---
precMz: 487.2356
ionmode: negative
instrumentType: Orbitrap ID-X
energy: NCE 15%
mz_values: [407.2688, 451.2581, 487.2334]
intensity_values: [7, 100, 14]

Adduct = [M+Cl]-
Formula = C27H36N2O4
Fragments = 451.2581 C27H35N2O4-, 407.2688 C26H35N2O2-
Neutral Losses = ClH (hydrogen chloride) to 451.2581
Rdbe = 11
Class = Organoheterocyclic compounds > Piperidines > Phenylpiperidines
Np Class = Terpenoids; Diterpenoids; Abietane diterpenoids
Name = Repaglinide
Smiles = CCOc1cc(CC(=O)NC(CC(C)C)c2ccccc2N2CCCCC2)ccc1C(=O)O
